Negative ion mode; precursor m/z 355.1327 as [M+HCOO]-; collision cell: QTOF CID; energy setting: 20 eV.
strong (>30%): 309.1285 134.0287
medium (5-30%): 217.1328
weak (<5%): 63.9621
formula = C15H22N2O3S
fragments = 309.1285 C15H21N2O3S-; 217.1328 C13H17N2O-; 134.0287 C4H8NO2S-
neutral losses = CH2O2 (formic acid from the adduct) to 309.1285
smiles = CCc1ccc(C(C)NC(=O)N2CCS(=O)(=O)CC2)cc1
